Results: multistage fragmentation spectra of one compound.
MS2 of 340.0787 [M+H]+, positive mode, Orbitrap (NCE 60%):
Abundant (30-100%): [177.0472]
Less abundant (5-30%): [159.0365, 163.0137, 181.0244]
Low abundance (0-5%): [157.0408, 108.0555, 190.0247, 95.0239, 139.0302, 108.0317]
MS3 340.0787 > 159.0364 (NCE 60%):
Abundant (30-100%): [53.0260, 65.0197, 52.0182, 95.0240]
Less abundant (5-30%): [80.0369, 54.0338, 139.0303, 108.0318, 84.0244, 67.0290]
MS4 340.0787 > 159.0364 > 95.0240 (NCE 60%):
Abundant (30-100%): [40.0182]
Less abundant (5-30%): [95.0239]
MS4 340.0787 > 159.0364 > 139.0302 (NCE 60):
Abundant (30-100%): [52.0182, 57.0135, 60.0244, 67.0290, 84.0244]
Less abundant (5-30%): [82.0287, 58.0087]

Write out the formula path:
C12H12F2N7OS+ -(C6H7N5S)-> C6H5F2N2O+ -(C2H2F2)-> C4H3N2O+
C12H12F2N7OS+ -(C6H7N5S)-> C6H5F2N2O+ -(FH)-> C6H4FN2O+
formula: C12H11F2N7OS
smiles: Cn1cc(-c2nsc(NC(=O)c3ccn(CC(F)F)n3)n2)cn1
